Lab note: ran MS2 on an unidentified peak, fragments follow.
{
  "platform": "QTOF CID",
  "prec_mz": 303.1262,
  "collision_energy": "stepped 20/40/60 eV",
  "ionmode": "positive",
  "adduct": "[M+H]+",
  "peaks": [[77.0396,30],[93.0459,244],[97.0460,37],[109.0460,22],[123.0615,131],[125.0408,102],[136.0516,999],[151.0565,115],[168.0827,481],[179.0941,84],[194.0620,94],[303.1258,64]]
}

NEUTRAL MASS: 302.1179
PRECURSOR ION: C15H16FN4O2+
FORMULA: C15H15FN4O2
GROUPS: urea, benzene ring, pyrimidine, aryl fluoride
SMILES: O=C(NCc1ncccn1)N1CCOc2cc(F)ccc2C1
